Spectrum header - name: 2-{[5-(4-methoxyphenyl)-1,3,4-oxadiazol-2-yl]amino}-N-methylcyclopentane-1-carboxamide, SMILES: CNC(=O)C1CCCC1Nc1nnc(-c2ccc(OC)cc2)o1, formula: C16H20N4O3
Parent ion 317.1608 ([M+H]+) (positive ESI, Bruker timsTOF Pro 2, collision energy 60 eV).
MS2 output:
- HIGH [> 30 %]: 77.039	103.042	107.050	133.053	135.044	147.056
- MID [5–30 %]: 67.054	90.034	92.026	95.049	118.029	149.071
